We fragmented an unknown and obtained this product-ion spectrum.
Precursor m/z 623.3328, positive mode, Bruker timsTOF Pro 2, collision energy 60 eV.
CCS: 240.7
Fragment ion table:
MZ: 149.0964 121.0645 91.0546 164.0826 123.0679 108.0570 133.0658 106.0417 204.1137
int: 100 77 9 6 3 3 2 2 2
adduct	[2M+H]+
fragments	164.0826 C8H10N3O+, 149.0964 C10H13O+, 121.0645 C8H9O+, 91.0546 C7H7+
diagnostic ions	121.0645 = methoxybenzyl; 91.0546 = benzyl/tropylium
formula	C18H21N3O2
rdbe	10
groups	amide; methoxy; nitrile; benzene ring
smiles	CCN(C(=O)c1cc(C#N)c[nH]1)C(C)Cc1ccc(OC)cc1
